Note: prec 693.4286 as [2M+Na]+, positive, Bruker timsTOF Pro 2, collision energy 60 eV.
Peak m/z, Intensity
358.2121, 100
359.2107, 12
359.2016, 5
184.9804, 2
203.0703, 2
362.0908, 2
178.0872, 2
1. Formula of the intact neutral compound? C18H29N3O3
2. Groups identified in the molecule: carboxylic acid; amide; piperidine; pyrazole
3. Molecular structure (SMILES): Cc1nn(C)c(C)c1CC(C)C(=O)N1CCCC(CCC(=O)O)C1
